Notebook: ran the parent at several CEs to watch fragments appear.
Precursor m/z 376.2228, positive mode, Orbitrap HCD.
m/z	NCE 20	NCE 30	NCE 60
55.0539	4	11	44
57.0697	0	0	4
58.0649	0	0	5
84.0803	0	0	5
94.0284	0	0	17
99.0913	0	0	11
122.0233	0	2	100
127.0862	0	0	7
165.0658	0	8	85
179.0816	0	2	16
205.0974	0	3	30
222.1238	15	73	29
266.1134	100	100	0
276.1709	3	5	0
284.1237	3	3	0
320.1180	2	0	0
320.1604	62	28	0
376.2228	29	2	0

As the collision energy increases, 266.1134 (C12H16N3O4+) gives way to 122.0233 (C6H4NO2+) as the dominant ion.
Adduct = [M+H]+
Fragments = 320.1604 C16H22N3O4+; 266.1134 C12H16N3O4+; 222.1238 C11H16N3O2+; 205.0974 C11H13N2O2+; 179.0816 C9H11N2O2+; 165.0658 C8H9N2O2+; 122.0233 C6H4NO2+; 99.0913 C5H11N2+
Formula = C20H29N3O4
Smiles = CC1CN(C(=O)OC(C)(C)C)CCN1C(=O)c1ccnc(OCC2CC2)c1
